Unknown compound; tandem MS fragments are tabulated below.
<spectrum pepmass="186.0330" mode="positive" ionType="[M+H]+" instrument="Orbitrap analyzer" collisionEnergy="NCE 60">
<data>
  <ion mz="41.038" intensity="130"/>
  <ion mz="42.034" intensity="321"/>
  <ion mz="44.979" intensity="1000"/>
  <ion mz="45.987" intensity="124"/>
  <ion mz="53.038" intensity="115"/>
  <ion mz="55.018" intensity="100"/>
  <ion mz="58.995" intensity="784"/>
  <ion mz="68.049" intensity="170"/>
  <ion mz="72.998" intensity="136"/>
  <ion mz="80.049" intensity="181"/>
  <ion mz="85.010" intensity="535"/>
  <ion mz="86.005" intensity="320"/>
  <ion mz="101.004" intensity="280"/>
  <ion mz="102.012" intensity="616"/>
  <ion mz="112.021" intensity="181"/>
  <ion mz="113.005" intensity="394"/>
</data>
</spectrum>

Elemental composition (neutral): C6H7N3O2S. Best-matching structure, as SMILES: O=C(O)C1CSc2cnnn2C1.
